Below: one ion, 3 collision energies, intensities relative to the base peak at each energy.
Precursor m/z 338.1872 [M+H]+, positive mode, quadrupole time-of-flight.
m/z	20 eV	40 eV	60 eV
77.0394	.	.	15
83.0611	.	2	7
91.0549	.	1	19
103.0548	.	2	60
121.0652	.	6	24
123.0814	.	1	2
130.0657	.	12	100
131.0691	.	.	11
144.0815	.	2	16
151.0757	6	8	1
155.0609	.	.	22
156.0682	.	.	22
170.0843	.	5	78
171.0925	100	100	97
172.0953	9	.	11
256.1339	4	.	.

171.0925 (C11H11N2+) dominates at low energy and 130.0657 (C9H8N+) at high energy.
- Label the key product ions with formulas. 171.0925 C11H11N2+; 170.0843 C11H10N2+; 156.0682 C10H8N2+; 155.0609 C10H7N2+; 144.0815 C10H10N+; 130.0657 C9H8N+; 121.0652 C8H9O+; 103.0548 C8H7+
- Chemical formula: C20H23N3O2
- Canonical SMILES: COc1ccc(OC)cc1CNC(c1ccccc1)c1nccn1C
